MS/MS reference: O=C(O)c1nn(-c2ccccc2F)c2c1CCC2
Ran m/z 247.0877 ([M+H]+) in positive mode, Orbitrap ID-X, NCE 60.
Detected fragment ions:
high [over 30%]:
135.0479
mid [5 to 30%]:
247.0882 [C13H12FN2O2+] / 53.0386 / 122.0402 / 173.0513 [C10H6FN2+] / 80.0494
low [up to 5%]:
201.0826 [C12H10FN2+] / 185.0639 [C12H8FN+] / 123.0354 / 133.0450 / 154.0653 / 113.0398 / 160.0560 / 174.0717 / 148.0559 / 134.0403 / 227.0620
